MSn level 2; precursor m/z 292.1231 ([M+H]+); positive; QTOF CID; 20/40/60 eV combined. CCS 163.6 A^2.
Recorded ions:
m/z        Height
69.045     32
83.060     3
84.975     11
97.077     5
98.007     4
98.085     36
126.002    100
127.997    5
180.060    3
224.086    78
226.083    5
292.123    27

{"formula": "C13H17N5OS", "smiles": "Cc1nscc1C(=O)N1CCN(C)C(c2ncc[nH]2)C1", "name": "2-(1H-imidazol-2-yl)-1-methyl-4-(3-methyl-1,2-thiazole-4-carbonyl)piperazine"}
